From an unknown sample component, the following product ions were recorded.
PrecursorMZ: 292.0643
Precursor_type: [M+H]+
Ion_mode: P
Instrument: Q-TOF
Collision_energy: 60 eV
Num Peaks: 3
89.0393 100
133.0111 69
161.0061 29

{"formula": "C14H13NO4S", "smiles": "O=C(O)C1COCCN1C(=O)c1cc2ccccc2s1"}
